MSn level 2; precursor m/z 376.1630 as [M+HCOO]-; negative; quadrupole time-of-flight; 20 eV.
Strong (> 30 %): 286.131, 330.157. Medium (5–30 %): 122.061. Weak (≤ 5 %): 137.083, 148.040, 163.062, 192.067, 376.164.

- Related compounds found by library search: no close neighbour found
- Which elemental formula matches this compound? C16H21N5O3
- Major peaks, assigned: 330.157 C16H20N5O3-; 286.131 C14H16N5O2-; 122.061 C7H8NO-
- Translate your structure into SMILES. O=C(NCc1ccccc1OCCO)NC1CCc2ncnn2C1
- Compound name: 1-{[2-(2-hydroxyethoxy)phenyl]methyl}-3-{5H,6H,7H,8H-[1,2,4]triazolo[1,5-a]pyridin-6-yl}urea
